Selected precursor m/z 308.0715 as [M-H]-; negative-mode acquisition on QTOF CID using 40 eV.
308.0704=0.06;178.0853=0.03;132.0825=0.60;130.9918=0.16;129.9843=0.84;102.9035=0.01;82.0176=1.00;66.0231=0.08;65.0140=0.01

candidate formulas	C13H21ClFNS2 (-0.1 ppm), C13H15N3O4S (+1.5 ppm), C9H19F3NO3PS (+4.0 ppm), C13H18ClF2NOS (+7.1 ppm); 56 CHNOPSFCl formulas within 10 ppm
formula	C13H15N3O4S
name	3-[4-(1H-imidazole-4-sulfonamido)phenyl]-2-methylpropanoic acid
smiles	CC(Cc1ccc(NS(=O)(=O)c2c[nH]cn2)cc1)C(=O)O
